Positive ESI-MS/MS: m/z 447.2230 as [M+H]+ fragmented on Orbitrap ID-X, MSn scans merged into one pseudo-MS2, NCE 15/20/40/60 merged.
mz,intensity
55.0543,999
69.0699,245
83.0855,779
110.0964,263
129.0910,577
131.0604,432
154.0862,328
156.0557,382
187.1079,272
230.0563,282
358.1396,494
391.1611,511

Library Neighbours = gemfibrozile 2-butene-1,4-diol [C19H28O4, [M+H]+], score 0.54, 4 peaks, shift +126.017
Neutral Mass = 446.2165
Formula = C22H30N4O6
Rdbe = 10
Groups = amide; carbamate; benzene ring
Smiles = CC(C)(C)OC(=O)Nc1ccc(-c2cc(C(=O)NCCCCCCC(=O)NO)no2)cc1
